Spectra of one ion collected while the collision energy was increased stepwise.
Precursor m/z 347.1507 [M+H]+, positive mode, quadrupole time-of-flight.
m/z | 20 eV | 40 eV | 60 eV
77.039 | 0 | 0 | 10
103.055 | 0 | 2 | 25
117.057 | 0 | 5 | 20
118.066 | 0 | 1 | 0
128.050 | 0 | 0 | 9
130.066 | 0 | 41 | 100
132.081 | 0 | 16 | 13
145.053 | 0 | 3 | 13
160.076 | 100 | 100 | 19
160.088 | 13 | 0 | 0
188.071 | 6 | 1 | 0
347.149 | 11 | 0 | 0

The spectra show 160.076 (C10H10NO+) as the strongest signal at low energy, with 130.066 (C9H8N+) taking its place at high energy.
Q: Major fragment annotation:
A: 160.088 C9H10N3+; 160.076 C10H10NO+; 132.081 C9H10N+; 130.066 C9H8N+; 117.057 C8H7N+; 77.039 C6H5+
Q: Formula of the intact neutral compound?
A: C20H18N4O2
Q: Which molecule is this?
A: 2-(4-methoxy-1H-indol-3-yl)-N-[3-(1H-pyrazol-4-yl)phenyl]acetamide
Q: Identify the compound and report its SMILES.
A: COc1cccc2[nH]cc(CC(=O)Nc3cccc(-c4cn[nH]c4)c3)c12
